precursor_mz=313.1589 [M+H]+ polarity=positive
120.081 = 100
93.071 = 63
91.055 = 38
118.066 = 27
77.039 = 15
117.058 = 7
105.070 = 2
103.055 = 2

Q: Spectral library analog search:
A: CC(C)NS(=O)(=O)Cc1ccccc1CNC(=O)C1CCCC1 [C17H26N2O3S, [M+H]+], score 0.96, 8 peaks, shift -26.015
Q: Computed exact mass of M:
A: 312.1508
Q: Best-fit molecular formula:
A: C15H24N2O3S
Q: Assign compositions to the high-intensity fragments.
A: 120.081 C8H10N+; 118.066 C8H8N+; 117.058 C8H7N+; 93.071 C7H9+; 91.055 C7H7+; 77.039 C6H5+
Q: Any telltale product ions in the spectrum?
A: 91.055 = benzyl/tropylium, 77.039 = phenyl
Q: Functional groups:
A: amide, sulfonamide, benzene ring
Q: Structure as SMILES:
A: CC(C)NS(=O)(=O)Cc1ccccc1CNC(=O)C(C)C
Q: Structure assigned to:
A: 2-methyl-N-[(2-{[(propan-2-yl)sulfamoyl]methyl}phenyl)methyl]propanamide
Q: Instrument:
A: Bruker timsTOF Pro 2
Q: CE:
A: 60 eV
Q: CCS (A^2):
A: 172.1
